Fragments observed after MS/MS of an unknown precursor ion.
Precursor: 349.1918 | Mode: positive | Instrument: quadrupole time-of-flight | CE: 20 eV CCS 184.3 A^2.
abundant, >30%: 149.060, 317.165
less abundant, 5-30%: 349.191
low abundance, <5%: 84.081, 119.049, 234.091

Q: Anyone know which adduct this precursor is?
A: [M+H]+
Q: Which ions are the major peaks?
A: 317.165 C21H21N2O+; 149.060 C9H9O2+
Q: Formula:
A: C22H24N2O2
Q: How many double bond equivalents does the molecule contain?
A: 12
Q: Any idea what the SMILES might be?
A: COCc1ccccc1C(=O)N1CCC(c2cc3ccccc3[nH]2)CC1
